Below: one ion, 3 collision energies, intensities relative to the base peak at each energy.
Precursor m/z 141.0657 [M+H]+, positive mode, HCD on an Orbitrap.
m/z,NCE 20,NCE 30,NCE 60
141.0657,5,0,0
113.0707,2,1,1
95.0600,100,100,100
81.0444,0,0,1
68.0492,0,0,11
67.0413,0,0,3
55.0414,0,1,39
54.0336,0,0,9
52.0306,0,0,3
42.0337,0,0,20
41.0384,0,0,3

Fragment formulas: 95.0600 C5H7N2+
Which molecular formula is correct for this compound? C6H8N2O2
Compound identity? (1-methyl-1H-pyrazol-3-yl)acetic acid
Annotated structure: Cn1ccc(CC(=O)O)n1
